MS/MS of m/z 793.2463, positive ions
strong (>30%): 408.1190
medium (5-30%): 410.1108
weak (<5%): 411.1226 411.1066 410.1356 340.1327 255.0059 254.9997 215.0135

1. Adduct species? [2M+Na]+
2. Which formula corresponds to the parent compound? C17H21F2N3O3S
3. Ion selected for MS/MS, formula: C34H42F4N6NaO6S2+
4. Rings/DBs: 8
5. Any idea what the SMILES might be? Cn1nc(C(F)F)c2cc(C(=O)NC(CC3CCCCC3)C(=O)O)sc21
6. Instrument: Bruker timsTOF Pro 2
7. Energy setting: 60 eV
8. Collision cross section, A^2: 276.7
